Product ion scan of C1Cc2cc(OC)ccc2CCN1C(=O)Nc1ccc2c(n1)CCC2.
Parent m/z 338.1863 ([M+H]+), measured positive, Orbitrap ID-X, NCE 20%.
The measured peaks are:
BEGIN PEAKS
161.0710	56 (C9H9N2O+)
178.1227	46 (C11H16NO+)
284.1390	3 (C16H18N3O2+)
338.1865	100 (C20H24N3O2+)
END PEAKS
